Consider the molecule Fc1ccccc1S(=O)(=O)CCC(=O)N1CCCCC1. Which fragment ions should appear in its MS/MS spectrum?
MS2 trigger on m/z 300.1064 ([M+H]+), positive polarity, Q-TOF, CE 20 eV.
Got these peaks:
MZ=86.0967, h=35, ann=C5H12N+; MZ=140.1078, h=60, ann=C8H14NO+; MZ=142.9968, h=22, ann=C6H4FOS+; MZ=215.0178, h=4, ann=C9H8FO3S+; MZ=300.1068, h=100, ann=C14H19FNO3S+
Ion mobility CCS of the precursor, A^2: 164.1
